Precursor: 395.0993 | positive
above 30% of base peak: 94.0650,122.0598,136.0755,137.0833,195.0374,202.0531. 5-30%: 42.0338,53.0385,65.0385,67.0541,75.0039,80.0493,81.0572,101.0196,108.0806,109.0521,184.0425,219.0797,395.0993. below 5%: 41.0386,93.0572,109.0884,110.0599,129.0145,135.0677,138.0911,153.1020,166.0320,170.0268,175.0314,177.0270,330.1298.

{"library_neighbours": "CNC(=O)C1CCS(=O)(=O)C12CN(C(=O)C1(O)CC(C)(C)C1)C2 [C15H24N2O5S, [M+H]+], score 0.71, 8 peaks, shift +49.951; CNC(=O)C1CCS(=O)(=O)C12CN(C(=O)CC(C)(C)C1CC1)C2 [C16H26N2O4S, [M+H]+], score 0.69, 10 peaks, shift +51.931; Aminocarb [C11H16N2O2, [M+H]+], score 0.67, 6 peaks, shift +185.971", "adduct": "[M+H]+", "neutral_mass": "394.0923", "formula": "C14H17F3N4O4S", "rdbe": "7", "groups": "amide, sulfone, pyrazole, trifluoromethyl", "smiles": "O=C(c1n[nH]c(C(F)(F)F)c1C)N1CC2(C1)C(C(=O)NC)CCS2(=O)=O", "instrument": "Orbitrap ID-X, MSn scans merged into one pseudo-MS2", "collision_energy": "stepped or merged NCE 20/30/40/60"}
